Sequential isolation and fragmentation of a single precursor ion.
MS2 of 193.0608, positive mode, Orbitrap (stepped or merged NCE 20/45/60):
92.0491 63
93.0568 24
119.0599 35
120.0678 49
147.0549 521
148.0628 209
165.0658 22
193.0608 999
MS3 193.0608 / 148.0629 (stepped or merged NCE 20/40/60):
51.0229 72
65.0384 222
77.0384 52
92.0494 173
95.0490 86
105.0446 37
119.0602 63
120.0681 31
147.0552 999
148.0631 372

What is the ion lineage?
C9H9N2O3+, minus CHO2 gives C8H8N2O+
Adduct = [M+H]+
Formula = C9H8N2O3
Smiles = O=C(O)Cc1ccc2[nH]c(=O)[nH]c2c1
